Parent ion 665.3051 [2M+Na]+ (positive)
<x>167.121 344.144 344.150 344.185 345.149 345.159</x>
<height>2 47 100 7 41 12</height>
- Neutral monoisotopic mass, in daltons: 321.1590
- Identify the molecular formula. C18H19N5O
- Ion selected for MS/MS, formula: C36H38N10NaO2+
- MS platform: Bruker timsTOF Pro 2
- Which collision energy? 40 eV
- Collision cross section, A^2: 270.1
